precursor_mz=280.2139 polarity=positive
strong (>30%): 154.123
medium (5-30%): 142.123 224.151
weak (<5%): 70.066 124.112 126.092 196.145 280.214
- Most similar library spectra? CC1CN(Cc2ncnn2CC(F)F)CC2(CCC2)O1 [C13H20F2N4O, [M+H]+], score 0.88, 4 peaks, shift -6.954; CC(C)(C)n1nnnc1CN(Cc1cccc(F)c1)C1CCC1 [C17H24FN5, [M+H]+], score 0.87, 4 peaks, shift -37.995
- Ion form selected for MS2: [M+H]+
- Elemental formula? C14H25N5O
- What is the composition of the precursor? C14H26N5O+
- Identify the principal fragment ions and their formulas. 224.151 C10H18N5O+, 154.123 C9H16NO+, 142.123 C8H16NO+, 124.112 C8H14N+
- Candidate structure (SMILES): CC1CN(Cc2nnnn2C(C)(C)C)CC2(CCC2)O1
- MS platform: Bruker timsTOF Pro 2
- Which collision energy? 20/40/60 eV combined
- Collision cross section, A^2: 171.8
